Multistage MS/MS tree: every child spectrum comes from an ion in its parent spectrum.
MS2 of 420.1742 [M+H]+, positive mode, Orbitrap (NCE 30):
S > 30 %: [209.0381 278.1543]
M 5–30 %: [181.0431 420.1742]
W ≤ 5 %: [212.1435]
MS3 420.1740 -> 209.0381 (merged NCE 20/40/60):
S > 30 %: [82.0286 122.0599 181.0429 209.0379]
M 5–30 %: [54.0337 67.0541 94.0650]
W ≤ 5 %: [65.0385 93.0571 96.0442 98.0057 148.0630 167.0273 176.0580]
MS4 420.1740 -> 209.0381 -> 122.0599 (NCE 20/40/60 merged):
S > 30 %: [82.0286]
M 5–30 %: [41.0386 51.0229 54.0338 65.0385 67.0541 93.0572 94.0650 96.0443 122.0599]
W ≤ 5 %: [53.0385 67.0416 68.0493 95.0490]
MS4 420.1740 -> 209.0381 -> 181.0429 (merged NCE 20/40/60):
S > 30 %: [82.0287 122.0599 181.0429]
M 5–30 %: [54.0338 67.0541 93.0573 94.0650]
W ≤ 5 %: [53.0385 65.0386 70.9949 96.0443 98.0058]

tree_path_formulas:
C24H26N3O2S+ -(C15H17N)-> C9H9N2O2S+ -(CO)-> C8H9N2OS+
{"formula": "C24H25N3O2S", "smiles": "Cc1cnc2n(c1=O)C(CC(=O)NCCC(c1ccccc1)c1ccccc1)CS2"}
